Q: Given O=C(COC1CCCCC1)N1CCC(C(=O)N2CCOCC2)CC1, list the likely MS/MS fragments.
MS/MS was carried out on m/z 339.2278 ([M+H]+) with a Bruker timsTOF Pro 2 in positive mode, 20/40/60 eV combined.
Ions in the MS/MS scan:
- high [> 30 %]: 84.081 142.087 257.150
- mid [5–30 %]: 88.076 96.081 112.076 170.082 339.228
CCS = 188.2
